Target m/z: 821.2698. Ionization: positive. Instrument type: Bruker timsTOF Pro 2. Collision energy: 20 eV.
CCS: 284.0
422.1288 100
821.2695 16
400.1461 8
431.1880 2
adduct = [2M+Na]+
neutral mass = 399.1394
formula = C21H19F2N3O3
